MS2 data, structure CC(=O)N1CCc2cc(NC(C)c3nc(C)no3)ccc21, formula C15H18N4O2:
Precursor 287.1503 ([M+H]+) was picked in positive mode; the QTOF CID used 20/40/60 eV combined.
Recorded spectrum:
**high (30-100%)** 133.078 [C8H9N2+] 134.085 [C8H10N2+] 203.119 [C12H15N2O+]
**mid (5-30%)** 118.066 [C8H8N+] 119.073 [C8H9N+] 144.081 [C10H10N+] 161.108 [C10H13N2+] 176.095 [C10H12N2O+]
